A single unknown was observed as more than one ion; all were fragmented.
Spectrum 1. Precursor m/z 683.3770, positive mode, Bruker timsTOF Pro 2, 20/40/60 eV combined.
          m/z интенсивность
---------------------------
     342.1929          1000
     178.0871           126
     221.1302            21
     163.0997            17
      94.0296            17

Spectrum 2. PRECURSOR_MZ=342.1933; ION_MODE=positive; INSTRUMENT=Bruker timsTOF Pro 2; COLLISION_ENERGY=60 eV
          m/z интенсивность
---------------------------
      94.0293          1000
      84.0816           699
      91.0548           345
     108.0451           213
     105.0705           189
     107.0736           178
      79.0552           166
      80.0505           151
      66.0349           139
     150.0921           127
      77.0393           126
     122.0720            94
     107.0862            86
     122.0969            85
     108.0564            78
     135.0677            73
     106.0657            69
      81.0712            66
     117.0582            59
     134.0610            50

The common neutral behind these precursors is 341.1849 from 683.3770 as [2M+H]+; 341.1860 from 342.1933 as [M+H]+.
FORMULA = C18H23N5O2
FRAGMENTS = from the [M+H]+ precursor, 108.0451 C6H6NO+, 107.0736 C7H9N+, 94.0293 C5H4NO+, 80.0505 C5H6N+, 66.0349 C4H4N+
SMILES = CC(C)Cc1cc(C(=O)N2CCN(c3ncccn3)CC2)cc(O)n1
